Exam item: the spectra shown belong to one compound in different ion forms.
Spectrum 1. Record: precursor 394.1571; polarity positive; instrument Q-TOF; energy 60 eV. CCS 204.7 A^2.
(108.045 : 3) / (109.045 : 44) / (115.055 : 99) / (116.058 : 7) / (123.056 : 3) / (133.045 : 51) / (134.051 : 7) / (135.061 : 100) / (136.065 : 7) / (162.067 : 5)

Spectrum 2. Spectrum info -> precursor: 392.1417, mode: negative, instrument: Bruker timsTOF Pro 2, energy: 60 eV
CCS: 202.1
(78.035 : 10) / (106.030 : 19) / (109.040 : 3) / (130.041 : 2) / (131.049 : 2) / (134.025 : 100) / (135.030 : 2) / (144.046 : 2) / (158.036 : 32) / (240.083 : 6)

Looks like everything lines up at 393.1498 from 394.1571 as [M+H]+, 393.1490 from 392.1417 as [M-H]- neutral.
{"formula": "C22H20FN3O3", "fragments": "from the [M-H]- precursor, 240.083 C15H11FNO-; 158.036 C8H4N3O-; 134.025 C7H4NO2-; 106.030 C6H4NO-; 78.035 C5H4N-", "smiles": "O=C(Nc1ccc(OCc2noc(C3CC3)n2)cc1)C1(c2ccc(F)cc2)CC1", "name": "N-{4-[(5-cyclopropyl-1,2,4-oxadiazol-3-yl)methoxy]phenyl}-1-(4-fluorophenyl)cyclopropane-1-carboxamide"}
